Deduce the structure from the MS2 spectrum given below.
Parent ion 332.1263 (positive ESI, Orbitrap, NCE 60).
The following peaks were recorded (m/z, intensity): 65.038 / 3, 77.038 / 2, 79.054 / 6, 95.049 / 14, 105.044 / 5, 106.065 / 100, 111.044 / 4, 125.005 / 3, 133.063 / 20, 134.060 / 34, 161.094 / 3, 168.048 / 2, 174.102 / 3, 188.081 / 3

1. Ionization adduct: [M+H]+
2. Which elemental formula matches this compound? C21H17NO3
3. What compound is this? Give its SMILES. CN(C(=O)Oc1ccc(C(=O)c2ccccc2)cc1)c1ccccc1
4. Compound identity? 4-benzoylphenyl methyl(phenyl)carbamate
